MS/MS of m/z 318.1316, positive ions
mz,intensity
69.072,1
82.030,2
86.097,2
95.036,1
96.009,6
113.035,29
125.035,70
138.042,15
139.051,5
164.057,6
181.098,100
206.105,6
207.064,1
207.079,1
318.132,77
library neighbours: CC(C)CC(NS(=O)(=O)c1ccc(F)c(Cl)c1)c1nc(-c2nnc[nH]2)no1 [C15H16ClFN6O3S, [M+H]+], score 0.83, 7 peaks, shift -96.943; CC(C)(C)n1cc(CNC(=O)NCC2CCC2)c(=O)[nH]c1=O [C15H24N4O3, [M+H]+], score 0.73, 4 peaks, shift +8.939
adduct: [M+H]+
neutral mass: 317.1236
candidate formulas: C13H20F5NS (+2.1 ppm), C13H15N7O3 (+2.2 ppm), C11H25Cl2N3O3 (-9.4 ppm); 47 CHNOPSFCl formulas within 10 ppm
formula: C13H15N7O3
smiles: CC(C)CC(NC(=O)c1ccon1)c1nc(-c2nnc[nH]2)no1
instrument: Bruker timsTOF Pro 2
collision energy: 20 eV
ccs: 184.0
